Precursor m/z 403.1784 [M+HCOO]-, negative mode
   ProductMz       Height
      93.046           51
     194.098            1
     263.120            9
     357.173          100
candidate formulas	C9H21F3N10O2 (+0.3 ppm), C19H23FN4O2 (-0.9 ppm), C18H30O5S (-3.3 ppm); 57 CHNOPSFCl formulas within 10 ppm
formula	C19H23FN4O2
fragments	357.173 C19H22FN4O2-, 263.120 C14H16FN2O2-, 93.046 C5H5N2-
smiles	Fc1ccc(N2CCC(O)CC2)c(C(C)NC(=O)Nc2cccnc2)c1
instrument	Bruker timsTOF Pro 2
collision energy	20 eV
ccs	195.5
